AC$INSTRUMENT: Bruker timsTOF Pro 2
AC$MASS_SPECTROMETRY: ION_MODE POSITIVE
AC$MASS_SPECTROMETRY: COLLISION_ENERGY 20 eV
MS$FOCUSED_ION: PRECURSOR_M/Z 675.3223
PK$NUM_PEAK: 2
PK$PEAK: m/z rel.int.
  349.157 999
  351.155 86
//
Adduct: [2M+Na]+
Formula: C16H26N2O3S
